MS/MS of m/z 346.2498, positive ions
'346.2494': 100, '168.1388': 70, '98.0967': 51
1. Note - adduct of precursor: [M+H]+
2. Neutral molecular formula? C20H31N3O2
3. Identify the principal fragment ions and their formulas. 168.1388 C10H18NO+; 98.0967 C6H12N+
4. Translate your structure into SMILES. CC(=O)Nc1cccc(CN(C)C2CCN(CC3CCOC3)CC2)c1
5. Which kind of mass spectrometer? Bruker timsTOF Pro 2
6. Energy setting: 20 eV
7. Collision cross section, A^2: 180.1
